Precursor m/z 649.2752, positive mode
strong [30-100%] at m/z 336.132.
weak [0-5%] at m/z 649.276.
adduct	[2M+Na]+
formula	C17H19N3O3
instrument	Bruker timsTOF Pro 2
collision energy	20 eV
ccs	254.3
